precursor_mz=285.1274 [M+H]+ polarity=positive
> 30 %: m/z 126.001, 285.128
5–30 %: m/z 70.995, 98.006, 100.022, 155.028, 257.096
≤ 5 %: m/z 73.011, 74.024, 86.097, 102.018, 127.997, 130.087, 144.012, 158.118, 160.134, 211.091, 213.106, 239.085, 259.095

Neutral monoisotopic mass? 284.1195. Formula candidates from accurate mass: C13H20N2O3S (+2.3 ppm), C11H25O4PS (-3.5 ppm), C13H20F4S (-7.3 ppm); 29 CHNOPSFCl formulas within 10 ppm. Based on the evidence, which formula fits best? C13H20N2O3S. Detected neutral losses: C2H4 (ethylene) to 257.096. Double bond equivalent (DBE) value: 5. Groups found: ester, amide, thiazole. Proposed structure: CCOC(=O)CN(CC(C)C)C(=O)c1scnc1C. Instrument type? Bruker timsTOF Pro 2. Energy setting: stepped 20/40/60 eV. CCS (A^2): 168.8.
